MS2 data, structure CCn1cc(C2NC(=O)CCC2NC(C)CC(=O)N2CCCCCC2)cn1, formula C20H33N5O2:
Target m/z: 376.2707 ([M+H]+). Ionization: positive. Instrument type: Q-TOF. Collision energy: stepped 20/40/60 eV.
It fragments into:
109.077 (23), 126.092 (16), 142.123 (37), 168.139 (21), 185.166 (52), 190.134 (15), 192.114 (41), 218.130 (73), 235.156 (21), 260.140 (100), 359.245 (37), 376.272 (52)
Collision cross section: 198.8
